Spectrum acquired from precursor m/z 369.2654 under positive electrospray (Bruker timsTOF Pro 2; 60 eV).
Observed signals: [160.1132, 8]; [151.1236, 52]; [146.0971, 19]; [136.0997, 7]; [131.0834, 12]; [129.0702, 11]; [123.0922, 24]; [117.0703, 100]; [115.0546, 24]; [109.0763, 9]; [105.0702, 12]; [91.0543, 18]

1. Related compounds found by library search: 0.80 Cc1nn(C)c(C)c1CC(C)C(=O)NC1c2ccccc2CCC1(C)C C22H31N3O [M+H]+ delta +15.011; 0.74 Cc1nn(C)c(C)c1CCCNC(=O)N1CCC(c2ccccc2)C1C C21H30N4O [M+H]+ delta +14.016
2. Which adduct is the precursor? [M+H]+
3. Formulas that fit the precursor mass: C22H32N4O (+1.4 ppm), C19H33FN4O2 (-1.7 ppm), C14H36N6O3S (+3.2 ppm); 23 CHNOPSFCl formulas within 10 ppm
4. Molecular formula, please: C22H32N4O
5. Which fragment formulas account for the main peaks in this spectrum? 151.1236 C9H15N2+; 146.0971 C10H12N+; 123.0922 C7H11N2+; 117.0703 C9H9+; 115.0546 C9H7+
6. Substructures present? urea, benzene ring, pyrazole
7. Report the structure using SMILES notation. Cc1nn(C)c(C)c1CC(C)NC(=O)N1CCc2ccccc2C(C)(C)C1
